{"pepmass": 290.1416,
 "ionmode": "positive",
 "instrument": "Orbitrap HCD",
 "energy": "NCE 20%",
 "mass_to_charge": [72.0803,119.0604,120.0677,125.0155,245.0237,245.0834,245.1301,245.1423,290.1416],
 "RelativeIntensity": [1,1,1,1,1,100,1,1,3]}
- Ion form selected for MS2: [M+H]+
- Formulas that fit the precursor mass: C16H20ClN3 (-0.9 ppm), C14H16FN5O (+1.5 ppm), C13H23NO4S (-1.6 ppm), C14H24FNS2 (+3.1 ppm), C13H21ClFN3O (-4.8 ppm); 9 CHNOPSFCl formulas within 5 ppm
- Elemental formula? C16H20ClN3
- From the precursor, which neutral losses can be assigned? C2H7N (dimethylamine or ethylamine) to 245.0834
- What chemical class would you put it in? Benzenoids > Benzene and substituted derivatives > Benzylamines
- Which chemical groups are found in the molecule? tertiary amine, benzene ring, pyridine, aryl chloride
- Give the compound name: Chloropyramine
- 2D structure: CN(C)CCN(Cc1ccc(Cl)cc1)c1ccccn1
